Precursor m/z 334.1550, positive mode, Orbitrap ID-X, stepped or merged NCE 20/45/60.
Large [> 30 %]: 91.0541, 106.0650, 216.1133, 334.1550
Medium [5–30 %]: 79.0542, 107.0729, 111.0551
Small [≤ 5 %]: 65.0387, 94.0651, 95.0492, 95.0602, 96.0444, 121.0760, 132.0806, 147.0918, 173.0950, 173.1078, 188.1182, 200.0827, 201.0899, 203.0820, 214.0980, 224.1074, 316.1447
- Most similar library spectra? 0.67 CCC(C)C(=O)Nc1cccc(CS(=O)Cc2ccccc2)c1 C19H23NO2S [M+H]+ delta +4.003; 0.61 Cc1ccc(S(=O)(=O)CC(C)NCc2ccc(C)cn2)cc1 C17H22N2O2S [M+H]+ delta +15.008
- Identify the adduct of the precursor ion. [M+H]+
- How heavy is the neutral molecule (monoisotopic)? 333.1477
- Possible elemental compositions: C20H19N3O2 (0.0 ppm), C10H17F2N9O2 (+1.2 ppm), C9H24FN5O5S (-1.5 ppm), C17H23ClF3N (+1.8 ppm); 23 CHNOPSFCl formulas within 5 ppm
- MolecularFormula: C20H19N3O2
- Fragment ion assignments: 216.1133 C12H14N3O+; 106.0650 C7H8N+; 91.0541 C7H7+
- Substructures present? amide, benzene ring
- Structure, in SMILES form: N(C)(C(=O)Cc1ccccc1)c1ccc(Oc2ccc(C)nn2)cc1
